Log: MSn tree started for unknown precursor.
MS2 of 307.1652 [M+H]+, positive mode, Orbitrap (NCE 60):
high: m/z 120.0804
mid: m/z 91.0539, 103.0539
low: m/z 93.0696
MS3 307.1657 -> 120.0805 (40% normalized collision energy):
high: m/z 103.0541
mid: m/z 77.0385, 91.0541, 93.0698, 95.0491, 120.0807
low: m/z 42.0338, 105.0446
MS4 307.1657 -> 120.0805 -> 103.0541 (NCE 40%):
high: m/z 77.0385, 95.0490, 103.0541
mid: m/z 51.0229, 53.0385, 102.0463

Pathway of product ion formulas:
C16H23N2O4+ -(C8H13NO4)-> C8H10N+ -(H3N)-> C8H7+
Top-ranked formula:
C16H22N2O4
Candidate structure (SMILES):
NC(=O)C(O)C(Cc1ccccc1)NC(=O)OC1CCCC1
